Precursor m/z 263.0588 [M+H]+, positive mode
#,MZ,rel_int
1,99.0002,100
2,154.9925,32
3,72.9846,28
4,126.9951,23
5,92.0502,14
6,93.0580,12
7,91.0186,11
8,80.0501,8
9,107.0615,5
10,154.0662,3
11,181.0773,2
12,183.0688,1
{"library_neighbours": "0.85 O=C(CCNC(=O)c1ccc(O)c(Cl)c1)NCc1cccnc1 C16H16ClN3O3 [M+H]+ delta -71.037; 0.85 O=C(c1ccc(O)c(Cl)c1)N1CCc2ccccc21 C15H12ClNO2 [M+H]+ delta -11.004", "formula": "C13H11ClN2O2", "fragments": "126.9951 C6H4ClO+; 99.0002 C5H4Cl+; 93.0580 C6H7N+; 92.0502 C6H6N+; 91.0186 C6H3O+", "rdbe": "9", "groups": "amide, phenol, benzene ring, pyridine, aryl chloride", "smiles": "O=C(NCc1cccnc1)c1ccc(O)c(Cl)c1", "name": "3-chloro-4-hydroxy-N-[(pyridin-3-yl)methyl]benzamide", "instrument": "Bruker timsTOF Pro 2", "collision_energy": "60 eV", "ccs": "165.8"}
